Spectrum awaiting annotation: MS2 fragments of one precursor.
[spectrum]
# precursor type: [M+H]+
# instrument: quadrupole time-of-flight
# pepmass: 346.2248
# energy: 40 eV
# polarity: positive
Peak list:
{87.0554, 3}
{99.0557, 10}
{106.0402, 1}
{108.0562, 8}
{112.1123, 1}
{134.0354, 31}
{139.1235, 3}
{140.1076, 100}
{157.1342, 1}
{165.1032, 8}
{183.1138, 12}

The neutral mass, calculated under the [M+H]+ assumption, is 346.2248 - 1.0073 = 345.2175 Da.
17 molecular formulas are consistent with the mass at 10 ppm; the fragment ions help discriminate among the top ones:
C15H28FN5O3 -0.3 ppm, 82%
C16H32N3O3P -1.8 ppm, 82%
C18H27N5O2 +3.0 ppm, 100%
C13H28ClN9 +5.5 ppm, 99%
C13H28ClN9 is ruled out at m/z 157.1342, a fragment that C18H27N5O2 explains as C8H17N2O+.
Since C18H27N5O2 explains more fragment intensity than any rival, it was chosen (+3.0 ppm, RDBE 8).
What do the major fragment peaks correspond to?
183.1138 C9H15N2O2+, loss of C9H13N3
165.1032 C9H13N2O+, loss of C9H15N3O
140.1076 C8H14NO+, loss of C10H14N4O
134.0354 C6H4N3O+, loss of C12H24N2O
108.0562 C5H6N3+, loss of C13H22N2O2
99.0557 C4H7N2O+, loss of C14H21N3O
87.0554 C3H7N2O+, loss of C15H21N3O
Here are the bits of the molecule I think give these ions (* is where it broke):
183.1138 *C(=O)NCCN1CCCCCC1=O
165.1032 *C(=O)Nc1cc(*)cn1C(C)(C)C
140.1076 *CCN1CCCCCC1=O
134.0354 *C(=O)Nc1cc(C#N)cn1*
The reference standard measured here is 3-(1-tert-butyl-4-cyano-1H-pyrrol-2-yl)-1-[2-(2-oxoazepan-1-yl)ethyl]urea, C18H27N5O2, C1CCCC(=O)N(CCNC(=O)Nc2cc(C#N)cn2C(C)(C)C)C1.
